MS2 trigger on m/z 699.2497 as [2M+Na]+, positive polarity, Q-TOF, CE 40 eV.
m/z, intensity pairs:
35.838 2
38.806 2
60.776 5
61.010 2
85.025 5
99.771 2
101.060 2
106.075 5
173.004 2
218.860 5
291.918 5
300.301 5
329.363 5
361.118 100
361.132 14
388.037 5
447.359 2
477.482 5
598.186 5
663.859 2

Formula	C16H22N2O4S
Rdbe	7
Name	N-cyclopropyl-4-(2-methyl-1,4-oxazepane-4-carbonyl)benzene-1-sulfonamide
Smiles	CC1CN(C(=O)c2ccc(S(=O)(=O)NC3CC3)cc2)CCCO1
